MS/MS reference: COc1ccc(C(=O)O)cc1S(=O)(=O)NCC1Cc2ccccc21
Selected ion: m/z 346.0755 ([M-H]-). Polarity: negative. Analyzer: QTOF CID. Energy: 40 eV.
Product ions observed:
high (> 30 %): 105.0717 132.0826 186.0237 196.0440
mid (5–30 %): 63.9637 64.9709 93.0356 103.0554 107.0385 121.0303 130.0665 156.9969
